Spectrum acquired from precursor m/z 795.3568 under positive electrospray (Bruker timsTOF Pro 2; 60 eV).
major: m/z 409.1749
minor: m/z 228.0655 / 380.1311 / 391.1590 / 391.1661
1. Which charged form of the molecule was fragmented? [2M+Na]+
2. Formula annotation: C21H26N2O5
3. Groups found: amide; methoxy; benzene ring; piperidine; furan
4. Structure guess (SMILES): c1(OC)ccc(CNC(=O)C2CCCCN2C(=O)c2ccco2)cc1OCC
